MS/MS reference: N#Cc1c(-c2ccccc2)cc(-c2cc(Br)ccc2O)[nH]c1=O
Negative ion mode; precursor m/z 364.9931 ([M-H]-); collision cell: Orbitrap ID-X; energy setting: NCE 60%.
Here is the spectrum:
41.998 <6%> [CNO-]  78.918 <100%> [Br-]  170.945 <7%> [C6H4BrO-]  194.944 <4%>  195.940 <13%>  257.071 <6%> [C17H9N2O-]  285.066 <12%> [C18H9N2O2-]  364.992 <4%> [C18H10BrN2O2-]
